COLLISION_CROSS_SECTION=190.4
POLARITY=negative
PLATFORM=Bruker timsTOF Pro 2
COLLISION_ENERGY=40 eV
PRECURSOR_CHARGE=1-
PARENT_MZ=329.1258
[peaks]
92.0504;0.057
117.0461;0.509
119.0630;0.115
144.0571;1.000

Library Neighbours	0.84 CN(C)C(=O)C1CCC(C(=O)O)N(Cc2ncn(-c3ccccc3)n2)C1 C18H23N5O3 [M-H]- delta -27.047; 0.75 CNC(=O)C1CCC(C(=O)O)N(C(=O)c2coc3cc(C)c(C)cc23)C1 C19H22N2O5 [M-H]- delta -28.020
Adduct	[M-H]-
Candidate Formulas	C16H18N4O4 (+0.8 ppm), C9H24ClN6O3P (-1.6 ppm), C16H26O3S2 (+2.2 ppm), C11H18F4N4O3 (+4.8 ppm), C8H23ClN8O2S (-6.8 ppm); 56 CHNOPSFCl formulas within 10 ppm
Formula	C16H18N4O4
Smiles	O=C(NC(C(=O)O)C1CCCOC1)c1ncn(-c2ccccc2)n1
